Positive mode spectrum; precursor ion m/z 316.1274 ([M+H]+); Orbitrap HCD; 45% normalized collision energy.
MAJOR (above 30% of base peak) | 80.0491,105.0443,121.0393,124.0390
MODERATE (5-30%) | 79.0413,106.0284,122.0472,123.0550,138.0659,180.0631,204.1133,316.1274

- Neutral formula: C14H16F3N3O2
- Structure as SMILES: C1(CC(C)C)=NN(C(=O)c2ccncc2)C(O)(C(F)(F)F)C1
